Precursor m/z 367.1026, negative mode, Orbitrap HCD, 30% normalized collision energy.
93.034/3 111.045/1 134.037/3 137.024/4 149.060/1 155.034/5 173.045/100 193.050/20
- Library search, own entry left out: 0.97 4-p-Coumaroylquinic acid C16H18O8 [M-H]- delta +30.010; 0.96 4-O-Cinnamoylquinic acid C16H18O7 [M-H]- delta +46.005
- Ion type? [M-H]-
- State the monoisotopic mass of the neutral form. 368.1107
- Assigned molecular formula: C17H20O9
- Assign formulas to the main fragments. 193.050 C10H9O4-, 173.045 C7H9O5-, 155.034 C7H7O4-, 137.024 C7H5O3-
- Origin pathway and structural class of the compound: Shikimates and Phenylpropanoids > Phenylpropanoids (C6-C3) > Cinnamic acids and derivatives
- Putative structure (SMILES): COc1cc(C=CC(=O)OC2C(O)CC(O)(C(=O)O)CC2O)ccc1O
- Library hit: 4-Feruloylquinic acid
- What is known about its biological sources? Coffea canephora, Coffea arabica
